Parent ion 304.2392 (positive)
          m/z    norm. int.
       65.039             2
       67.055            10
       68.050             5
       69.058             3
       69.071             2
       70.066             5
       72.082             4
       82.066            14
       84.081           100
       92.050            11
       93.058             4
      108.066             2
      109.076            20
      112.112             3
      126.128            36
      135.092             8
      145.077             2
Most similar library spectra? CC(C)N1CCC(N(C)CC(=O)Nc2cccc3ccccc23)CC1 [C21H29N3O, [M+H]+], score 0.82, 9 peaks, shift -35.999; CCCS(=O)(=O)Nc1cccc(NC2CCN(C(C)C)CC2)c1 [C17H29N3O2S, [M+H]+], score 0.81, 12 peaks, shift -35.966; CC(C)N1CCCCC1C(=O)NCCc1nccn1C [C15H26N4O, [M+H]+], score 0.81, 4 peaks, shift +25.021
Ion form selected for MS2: [M+H]+
Enter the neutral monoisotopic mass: 303.2311
Possible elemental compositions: C15H30FN3O2 (-0.9 ppm), C18H29N3O (+2.8 ppm), C17H34ClNO (-3.2 ppm); 6 CHNOPSFCl formulas within 10 ppm
Composition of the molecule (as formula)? C18H29N3O
Signature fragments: 84.081 = tetrahydropyridinium (piperidine type)
Suggested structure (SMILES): CCCC(=O)Nc1cccc(NC2CCN(C(C)C)CC2)c1
Which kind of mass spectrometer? Bruker timsTOF Pro 2
Which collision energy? 60 eV
Collision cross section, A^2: 173.5
